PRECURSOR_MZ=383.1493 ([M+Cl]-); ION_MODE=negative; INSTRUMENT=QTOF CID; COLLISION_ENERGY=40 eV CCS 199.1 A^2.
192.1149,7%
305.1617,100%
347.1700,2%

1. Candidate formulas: C17H24N4O4 (+0.4 ppm), C18H25FN4S (+4.3 ppm), C16H29ClN2O4 (-4.8 ppm), C17H25ClN6 (-8.7 ppm); 39 CHNOPSFCl formulas within 10 ppm
2. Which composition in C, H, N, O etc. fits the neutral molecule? C17H24N4O4
3. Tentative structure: CC(=O)N1CCOCC1C(=O)Nc1ccc(N2CCOCC2)nc1C
